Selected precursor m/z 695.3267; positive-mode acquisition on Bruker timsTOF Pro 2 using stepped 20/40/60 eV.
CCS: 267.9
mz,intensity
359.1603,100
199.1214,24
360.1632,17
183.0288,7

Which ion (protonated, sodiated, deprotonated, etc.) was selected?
[2M+Na]+
Top-ranked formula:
C18H20N6O
Identify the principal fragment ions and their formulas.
199.1214 C11H16N2Na+; 183.0288 C7H4N4NaO+
Present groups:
tertiary amine; urea; benzene ring; pyridine; pyrrolidine
Which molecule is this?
3-(1-methyl-2-phenylpyrrolidin-3-yl)-1-{[1,2,4]triazolo[1,5-a]pyridin-2-yl}urea
Top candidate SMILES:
CN1CCC(NC(=O)Nc2nc3ccccn3n2)C1c1ccccc1
